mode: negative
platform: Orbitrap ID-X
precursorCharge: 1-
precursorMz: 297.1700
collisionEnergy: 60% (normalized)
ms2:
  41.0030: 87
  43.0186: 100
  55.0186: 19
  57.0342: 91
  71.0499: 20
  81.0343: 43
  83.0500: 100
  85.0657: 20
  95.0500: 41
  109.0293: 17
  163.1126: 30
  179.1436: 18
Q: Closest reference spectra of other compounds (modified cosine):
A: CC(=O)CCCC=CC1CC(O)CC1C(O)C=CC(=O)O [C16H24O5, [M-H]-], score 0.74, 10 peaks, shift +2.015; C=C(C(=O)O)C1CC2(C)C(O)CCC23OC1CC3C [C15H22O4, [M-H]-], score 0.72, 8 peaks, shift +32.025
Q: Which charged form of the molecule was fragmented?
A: [M-H]-
Q: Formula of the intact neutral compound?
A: C16H26O5
Q: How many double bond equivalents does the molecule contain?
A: 4
Q: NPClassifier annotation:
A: Fatty acids / Eicosanoids
Q: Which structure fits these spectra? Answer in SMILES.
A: CC(O)CCCC=CC1CC(O)CC1C(O)C=CC(=O)O
Q: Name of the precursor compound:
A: 4-Epi-7-epi-brefeldin A seco-acid
Q: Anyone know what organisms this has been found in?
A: Penicillium dodgei
